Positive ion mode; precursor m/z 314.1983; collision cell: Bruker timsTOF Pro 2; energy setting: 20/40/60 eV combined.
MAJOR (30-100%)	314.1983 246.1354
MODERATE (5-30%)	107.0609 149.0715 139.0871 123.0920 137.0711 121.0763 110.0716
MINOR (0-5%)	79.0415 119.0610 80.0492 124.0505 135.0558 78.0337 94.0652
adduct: [M+H]+
formula: C17H23N5O
precursor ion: C17H24N5O+
fragments: 246.1354 C12H16N5O+, 149.0715 C8H9N2O+, 137.0711 C7H9N2O+, 123.0920 C7H11N2+, 121.0763 C7H9N2+, 110.0716 C5H8N3+, 107.0609 C6H7N2+, 79.0415 C5H5N+
rdbe: 9
smiles: Cc1c(NC(=O)c2cnccc2N(C)C)cnn1C1CCCC1
